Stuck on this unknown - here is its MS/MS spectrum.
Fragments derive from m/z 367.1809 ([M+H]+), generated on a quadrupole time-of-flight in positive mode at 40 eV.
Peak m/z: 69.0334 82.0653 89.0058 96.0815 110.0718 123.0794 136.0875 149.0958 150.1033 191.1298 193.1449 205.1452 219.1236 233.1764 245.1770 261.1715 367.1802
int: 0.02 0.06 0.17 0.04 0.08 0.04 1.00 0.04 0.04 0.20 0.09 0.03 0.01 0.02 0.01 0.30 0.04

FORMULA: C17H26N4O3S
NAME: 2-(cyclopropanesulfonyl)-1-[4-(4-cyclopropyl-4H-1,2,4-triazol-3-yl)piperidin-1-yl]-2-methylpropan-1-one
SMILES: CC(C)(C(=O)N1CCC(c2nncn2C2CC2)CC1)S(=O)(=O)C1CC1
